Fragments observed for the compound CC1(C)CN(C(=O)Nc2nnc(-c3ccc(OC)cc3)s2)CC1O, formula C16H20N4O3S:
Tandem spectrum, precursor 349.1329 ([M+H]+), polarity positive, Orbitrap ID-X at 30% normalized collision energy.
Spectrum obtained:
81.0698 17
98.0964 39
116.1070 86
124.0757 9
142.0863 67
208.0542 10
234.0335 100
349.1330 14
